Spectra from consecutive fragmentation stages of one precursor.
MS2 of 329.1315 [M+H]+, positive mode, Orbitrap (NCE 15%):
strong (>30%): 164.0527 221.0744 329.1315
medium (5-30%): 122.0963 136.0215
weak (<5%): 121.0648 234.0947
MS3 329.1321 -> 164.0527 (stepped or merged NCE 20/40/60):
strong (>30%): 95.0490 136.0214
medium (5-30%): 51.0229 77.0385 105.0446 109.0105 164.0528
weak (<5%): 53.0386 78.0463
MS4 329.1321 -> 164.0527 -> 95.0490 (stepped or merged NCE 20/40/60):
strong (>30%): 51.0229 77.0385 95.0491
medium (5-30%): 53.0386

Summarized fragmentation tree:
C18H21N2O2S+ -(C9H11NO2)-> C9H10NS+
- what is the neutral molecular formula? C18H20N2O2S
- 2D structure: c1(C)ccc(OCC(=O)NC(=S)N(CC)c2ccccc2)cc1
